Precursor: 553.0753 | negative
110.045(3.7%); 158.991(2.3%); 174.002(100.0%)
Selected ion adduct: [2M-H]-
Which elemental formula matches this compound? C10H12FNO5S
Structure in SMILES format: CC(O)(CNS(=O)(=O)c1ccc(F)cc1)C(=O)O
MS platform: Bruker timsTOF Pro 2
Which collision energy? 60 eV
Collision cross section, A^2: 208.8
